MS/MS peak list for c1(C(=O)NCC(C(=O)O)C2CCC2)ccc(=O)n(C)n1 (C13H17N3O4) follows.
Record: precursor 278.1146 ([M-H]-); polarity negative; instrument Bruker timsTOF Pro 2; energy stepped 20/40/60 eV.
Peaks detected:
strong (30-100%) | 278.114 [C13H16N3O4-], 152.046 [C6H6N3O2-]
medium (5-30%) | 109.040 [C5H5N2O-], 232.098
